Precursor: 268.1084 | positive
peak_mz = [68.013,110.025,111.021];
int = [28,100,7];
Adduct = [M+H]+
Candidate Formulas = C15H13N3O2 (+1.3 ppm), C9H19Cl2N5 (-2.3 ppm), C12H14FN3O3 (-3.0 ppm); 20 CHNOPSFCl formulas within 10 ppm
Formula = C15H13N3O2
Fragments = 111.021 C9H3+, 110.025 C5H4NO2+, 68.013 C3H2NO+
Groups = amide; nitrile; benzene ring
Smiles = Cc1ocnc1C(=O)N(c1ccc(C#N)cc1)C1CC1
Instrument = Bruker timsTOF Pro 2
Collision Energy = 40 eV
Ccs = 164.9
